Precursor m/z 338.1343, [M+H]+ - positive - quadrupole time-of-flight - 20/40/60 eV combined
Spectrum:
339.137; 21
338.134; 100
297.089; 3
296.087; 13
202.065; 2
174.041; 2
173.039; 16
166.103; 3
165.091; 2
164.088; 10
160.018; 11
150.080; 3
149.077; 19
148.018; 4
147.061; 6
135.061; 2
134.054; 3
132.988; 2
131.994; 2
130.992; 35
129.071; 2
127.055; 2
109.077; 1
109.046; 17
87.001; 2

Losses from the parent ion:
C3H6 (propene) to 296.087
What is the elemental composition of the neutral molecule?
C16H20FN3O2S
Top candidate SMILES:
N1(S(=O)(=O)c2cn(C(C)C)cn2)CCC(c2cccc(F)c2)C1
